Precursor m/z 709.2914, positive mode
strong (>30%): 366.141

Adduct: [2M+Na]+
Neutral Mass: 343.1508
Formula: C16H20F3N3O2
Instrument: Bruker timsTOF Pro 2
Collision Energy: 40 eV
Ccs: 258.1
